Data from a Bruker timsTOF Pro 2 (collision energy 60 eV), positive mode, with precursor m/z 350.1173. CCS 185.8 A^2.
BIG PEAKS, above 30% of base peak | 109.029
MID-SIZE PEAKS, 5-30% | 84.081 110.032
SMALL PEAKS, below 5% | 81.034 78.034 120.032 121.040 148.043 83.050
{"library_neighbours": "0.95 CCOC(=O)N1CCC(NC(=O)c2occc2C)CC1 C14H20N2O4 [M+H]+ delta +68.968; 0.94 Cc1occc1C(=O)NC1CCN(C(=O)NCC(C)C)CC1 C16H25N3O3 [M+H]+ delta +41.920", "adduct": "[M+H]+", "neutral_mass": "349.1096", "candidate_formulas": "C16H19N3O4S (+1.1 ppm), C9H16F5N7S (-2.2 ppm), C15H24ClNO4S (-4.1 ppm), C8H24ClN7O2S2 (-6.1 ppm), C8H18ClF2N7O4 (+6.7 ppm); 85 CHNOPSFCl formulas within 10 ppm", "formula": "C16H19N3O4S", "rdbe": "9", "name": "3-methyl-N-[5-(piperidine-1-sulfonyl)pyridin-2-yl]furan-2-carboxamide", "smiles": "Cc1ccoc1C(=O)Nc1ccc(S(=O)(=O)N2CCCCC2)cn1"}
